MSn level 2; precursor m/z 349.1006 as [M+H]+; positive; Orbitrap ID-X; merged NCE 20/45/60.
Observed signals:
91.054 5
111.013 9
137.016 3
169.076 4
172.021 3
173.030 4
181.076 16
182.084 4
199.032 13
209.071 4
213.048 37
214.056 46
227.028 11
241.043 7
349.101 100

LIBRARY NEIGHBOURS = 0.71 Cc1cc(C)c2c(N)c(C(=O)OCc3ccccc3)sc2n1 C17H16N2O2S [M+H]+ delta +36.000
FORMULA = C20H16N2O2S
PRECURSOR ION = C20H17N2O2S+
GROUPS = ester, benzene ring, thiophene, pyrazole
SMILES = Cc1ccc(OC(=O)c2cc3c(C)nn(-c4ccccc4)c3s2)cc1
